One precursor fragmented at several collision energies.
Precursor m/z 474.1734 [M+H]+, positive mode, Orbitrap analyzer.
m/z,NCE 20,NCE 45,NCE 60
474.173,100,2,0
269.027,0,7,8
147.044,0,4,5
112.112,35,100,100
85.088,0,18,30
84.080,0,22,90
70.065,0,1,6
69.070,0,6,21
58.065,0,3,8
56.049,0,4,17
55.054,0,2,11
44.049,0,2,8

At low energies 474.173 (C28H28NO4S+) dominates the spectrum; 112.112 (C7H14N+) does so at high energies.
Which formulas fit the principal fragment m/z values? 112.112 C7H14N+, 85.088 C5H11N+, 84.080 C5H10N+, 69.070 C5H9+, 56.049 C3H6N+, 55.054 C4H7+
Which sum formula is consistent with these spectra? C28H27NO4S
Into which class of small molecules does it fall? Carbonyl compounds
Putative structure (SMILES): C1CCCCN1CCOc1ccc(C(=O)c2c(-c3ccc(O)cc3)sc3cc(O)ccc23)cc1
What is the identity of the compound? raloxifene
